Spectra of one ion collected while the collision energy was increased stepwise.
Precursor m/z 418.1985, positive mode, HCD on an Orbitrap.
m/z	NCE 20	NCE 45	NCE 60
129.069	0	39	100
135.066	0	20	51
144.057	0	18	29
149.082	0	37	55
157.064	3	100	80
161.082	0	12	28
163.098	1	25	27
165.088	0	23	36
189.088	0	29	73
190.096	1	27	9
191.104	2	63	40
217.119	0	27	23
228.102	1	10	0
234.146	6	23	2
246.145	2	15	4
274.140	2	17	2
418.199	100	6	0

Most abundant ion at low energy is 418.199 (C22H24N7O2+); at high energy it is 129.069 (C10H9+).
- The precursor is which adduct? [M+H]+
- State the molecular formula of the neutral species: C22H23N7O2
- Report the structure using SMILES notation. N1(C(=O)COc2ccc3ccccc3c2)CCN(c2ncnc3c2nnn3CC)CC1
